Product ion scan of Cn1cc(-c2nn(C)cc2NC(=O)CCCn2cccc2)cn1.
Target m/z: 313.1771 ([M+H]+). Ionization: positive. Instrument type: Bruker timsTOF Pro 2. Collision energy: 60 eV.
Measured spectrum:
abundant | 80.050 [C5H6N+] 108.056 [C5H6N3+] 110.072 [C5H8N3+] 118.065 [C8H8N+] 120.056 [C6H6N3+] 132.056 [C7H6N3+] 136.051 [C6H6N3O+] 145.053 [C7H5N4+] 200.093 [C10H10N5+]
less abundant | 83.061 [C4H7N2+] 117.055 119.062 134.069 135.068 136.077 [C8H10NO+] 157.063 185.083 [C10H9N4+] 186.082 189.065 [C8H7N5O+] 212.094 [C11H10N5+]
